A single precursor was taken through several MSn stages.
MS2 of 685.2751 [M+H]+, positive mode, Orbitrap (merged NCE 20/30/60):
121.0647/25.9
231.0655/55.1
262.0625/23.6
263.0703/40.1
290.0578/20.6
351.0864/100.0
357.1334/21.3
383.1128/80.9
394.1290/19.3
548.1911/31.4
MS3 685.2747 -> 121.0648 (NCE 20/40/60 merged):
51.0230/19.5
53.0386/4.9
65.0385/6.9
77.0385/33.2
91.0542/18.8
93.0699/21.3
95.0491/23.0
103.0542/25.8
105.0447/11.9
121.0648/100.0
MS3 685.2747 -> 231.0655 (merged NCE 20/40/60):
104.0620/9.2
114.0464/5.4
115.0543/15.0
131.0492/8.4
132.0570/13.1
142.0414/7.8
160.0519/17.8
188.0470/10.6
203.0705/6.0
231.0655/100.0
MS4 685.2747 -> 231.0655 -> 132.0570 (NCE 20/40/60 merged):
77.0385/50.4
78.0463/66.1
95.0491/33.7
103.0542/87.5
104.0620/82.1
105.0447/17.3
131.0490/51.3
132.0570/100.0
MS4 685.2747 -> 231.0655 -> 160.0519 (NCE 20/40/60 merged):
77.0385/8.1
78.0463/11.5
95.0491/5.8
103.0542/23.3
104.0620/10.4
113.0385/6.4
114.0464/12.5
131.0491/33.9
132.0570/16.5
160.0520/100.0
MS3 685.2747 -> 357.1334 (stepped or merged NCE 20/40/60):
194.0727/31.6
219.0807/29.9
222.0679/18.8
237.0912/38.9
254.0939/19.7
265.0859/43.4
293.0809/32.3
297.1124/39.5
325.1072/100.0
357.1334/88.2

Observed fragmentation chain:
C38H41N2O10+ -(C30H32N2O9)-> C8H9O+
C38H41N2O10+ -(C25H30N2O6)-> C13H11O4+ -(C4H3O3)-> C9H8O+
C38H41N2O10+ -(C25H30N2O6)-> C13H11O4+ -(C3H3O2)-> C10H8O2+
C38H41N2O10+ -(C18H20N2O4)-> C20H21O6+
- Formula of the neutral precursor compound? C38H40N2O10
- Classification: Aryltetralin lignans
- Biosynthetic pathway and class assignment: Shikimates and Phenylpropanoids; Lignans
- Structure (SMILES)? COc1cc(C2c3c(cc(OC)c(O)c3OC)C=C(C(=O)NCCc3ccc(O)cc3)C2C(=O)NCCc2ccc(O)cc2)cc(OC)c1O
- Putative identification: C38H40N2O10
- Which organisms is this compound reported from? Monascus pilosus, Litsea hypophaea
